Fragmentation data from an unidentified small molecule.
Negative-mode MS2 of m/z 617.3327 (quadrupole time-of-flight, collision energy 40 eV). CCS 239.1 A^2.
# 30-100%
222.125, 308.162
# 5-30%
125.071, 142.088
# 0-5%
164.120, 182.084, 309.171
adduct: [2M-H]-
formula: C15H23N3O4
smiles: Cc1nn(C)c(C)c1OCC(=O)N(CC(C)C(=O)O)C1CC1
